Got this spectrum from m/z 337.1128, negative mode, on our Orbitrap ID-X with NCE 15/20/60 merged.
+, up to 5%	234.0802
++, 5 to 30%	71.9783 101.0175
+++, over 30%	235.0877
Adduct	[M-H]-
Candidate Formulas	C18H18N4OS (-0.2 ppm), C10H19F5N4OS (+0.3 ppm), C15H24F2O2S2 (+4.4 ppm); 35 CHNOPSFCl formulas within 5 ppm
Formula	C18H18N4OS
Precursor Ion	C18H17N4OS-
Groups	benzene ring; pyrimidine
Smiles	CCNC(=S)Nn1c(-c2ccc(C)cc2)nc2ccccc2c1=O
